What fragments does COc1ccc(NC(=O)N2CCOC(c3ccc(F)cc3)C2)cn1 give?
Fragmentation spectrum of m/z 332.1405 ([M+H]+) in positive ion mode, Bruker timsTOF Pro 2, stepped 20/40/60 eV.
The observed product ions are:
332.141 / 25 [C17H19FN3O3+]
182.098 / 5 [C10H13FNO+]
151.051 / 100
136.027 / 24 [C6H4N2O2+]
119.025 / 12
108.032 / 8
91.030 / 2 [C5H3N2+]
